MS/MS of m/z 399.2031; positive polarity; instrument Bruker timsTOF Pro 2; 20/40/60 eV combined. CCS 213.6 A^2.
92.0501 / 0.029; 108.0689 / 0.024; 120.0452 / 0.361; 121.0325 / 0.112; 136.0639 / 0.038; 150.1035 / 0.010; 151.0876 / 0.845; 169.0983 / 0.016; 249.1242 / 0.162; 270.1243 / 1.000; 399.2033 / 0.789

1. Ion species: [M+H]+
2. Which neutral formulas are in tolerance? C12H28FN8O4P (+0.8 ppm), C21H26N4O4 (+1.1 ppm), C12H31N8O3PS (-4.8 ppm), C17H32ClFN2O5 (-6.4 ppm), C16H32ClFN4O2S (+10.0 ppm); 87 CHNOPSFCl formulas within 10 ppm
3. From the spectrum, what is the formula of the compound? C21H26N4O4
4. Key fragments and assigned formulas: 270.1243 C15H16N3O2+, 151.0876 C8H11N2O+, 120.0452 C7H6NO+
5. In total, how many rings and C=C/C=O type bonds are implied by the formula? 11
6. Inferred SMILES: CC(C)(C)c1cc(C(=O)Nc2ccc(C(=O)N3CCC(C(=O)O)CC3)cc2)[nH]n1
